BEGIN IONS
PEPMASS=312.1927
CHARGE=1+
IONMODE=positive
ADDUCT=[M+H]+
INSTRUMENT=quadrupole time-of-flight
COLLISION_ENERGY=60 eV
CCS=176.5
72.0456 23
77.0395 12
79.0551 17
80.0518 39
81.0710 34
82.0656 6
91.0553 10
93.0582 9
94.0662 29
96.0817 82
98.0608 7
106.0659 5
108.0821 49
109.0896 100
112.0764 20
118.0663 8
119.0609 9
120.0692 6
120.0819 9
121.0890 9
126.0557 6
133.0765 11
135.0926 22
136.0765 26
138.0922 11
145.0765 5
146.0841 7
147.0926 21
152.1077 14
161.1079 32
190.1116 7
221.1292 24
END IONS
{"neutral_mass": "311.1845", "precursor_ion": "C15H26N3O4+", "fragments": "109.0896 C7H11N+; 108.0821 C7H10N+; 96.0817 C6H10N+", "formula": "C15H25N3O4", "rdbe": "5", "groups": "amide; alcohol; methoxy; tertiary amine; piperidine", "smiles": "C(c1cc(COC)on1)N1CCCC(O)(CC(=O)N(C)C)C1"}
